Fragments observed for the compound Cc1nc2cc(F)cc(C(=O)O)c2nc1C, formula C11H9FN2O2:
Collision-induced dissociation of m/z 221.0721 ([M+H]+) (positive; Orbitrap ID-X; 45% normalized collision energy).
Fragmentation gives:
#m/z (Th), height [%], label
109.0284, 4, 
134.0400, 5, 
148.0557, 10, 
155.0604, 6, C10H7N2+
160.0431, 13, C9H5FN2+
174.0590, 5, C10H7FN2+
175.0667, 100, C10H8FN2+
193.0772, 24, C10H10FN2O+
203.0602, 7, 
221.0721, 34, C11H10FN2O2+
